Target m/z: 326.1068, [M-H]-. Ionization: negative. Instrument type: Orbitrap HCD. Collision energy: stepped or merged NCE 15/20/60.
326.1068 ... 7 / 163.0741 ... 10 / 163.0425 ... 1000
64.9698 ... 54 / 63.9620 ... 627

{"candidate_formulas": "C15H21NO5S (+0.1 ppm), C18H18ClN3O (+0.7 ppm), C10H19ClF5N3O (+1.2 ppm), C15H19ClFN3O2 (-2.8 ppm), C13H18ClF4N3 (+4.7 ppm); 25 CHNOPSFCl formulas within 5 ppm", "formula": "C15H21NO5S", "fragments": "64.9698 HO2S-; 63.9620 O2S-", "smiles": "Cc1cccc(C(NS(=O)(=O)CC2CCCCO2)C(=O)O)c1"}
